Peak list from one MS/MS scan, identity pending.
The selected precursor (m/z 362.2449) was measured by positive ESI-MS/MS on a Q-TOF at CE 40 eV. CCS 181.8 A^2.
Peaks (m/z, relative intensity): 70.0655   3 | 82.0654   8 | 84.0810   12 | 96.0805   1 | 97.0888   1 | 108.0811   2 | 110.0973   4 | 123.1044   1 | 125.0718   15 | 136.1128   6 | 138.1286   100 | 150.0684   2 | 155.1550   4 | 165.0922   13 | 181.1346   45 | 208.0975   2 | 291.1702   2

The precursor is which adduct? [M+H]+
Monoisotopic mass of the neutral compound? 361.2365
Main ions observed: 181.1346 C10H17N2O+, 165.0922 C10H13O2+, 138.1286 C9H16N+, 125.0718 C6H9N2O+, 84.0810 C5H10N+
Give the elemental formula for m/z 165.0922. C10H13O2+
Are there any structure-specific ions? 84.0810 = tetrahydropyridinium (piperidine type)
Give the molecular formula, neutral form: C20H31N3O3
What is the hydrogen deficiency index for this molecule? 7
Write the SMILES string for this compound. C=C(C)CN1CCC(NC(=O)NCCc2ccc(OC)c(OC)c2)CC1
